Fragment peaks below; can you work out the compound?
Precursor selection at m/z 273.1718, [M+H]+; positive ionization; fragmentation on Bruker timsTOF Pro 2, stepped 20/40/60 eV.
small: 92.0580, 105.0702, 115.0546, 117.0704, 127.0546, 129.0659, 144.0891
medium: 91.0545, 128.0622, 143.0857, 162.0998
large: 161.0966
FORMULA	C15H20N4O
SMILES	N(C(=O)c1ccccc1C(C)(C)C)C(C)c1nc[nH]n1
